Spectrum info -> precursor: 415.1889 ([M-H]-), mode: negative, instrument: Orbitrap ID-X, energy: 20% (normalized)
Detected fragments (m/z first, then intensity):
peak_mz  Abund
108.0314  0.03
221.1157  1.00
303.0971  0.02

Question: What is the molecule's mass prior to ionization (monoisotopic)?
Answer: 416.1961
Question: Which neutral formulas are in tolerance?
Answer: C23H24N6O2 (+0.2 ppm), C12H29FN8O5S (-0.9 ppm), C13H33N6O5PS (-2.2 ppm), C13H30FN6O6P (+3.2 ppm), C17H34FO8P (-3.3 ppm); 60 CHNOPSFCl formulas within 5 ppm
Question: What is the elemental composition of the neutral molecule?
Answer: C23H24N6O2
Question: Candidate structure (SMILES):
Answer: CC(C)CC(NC(=O)Cc1ccc(-c2ccccc2)cc1)c1nc(-c2ncn[nH]2)no1
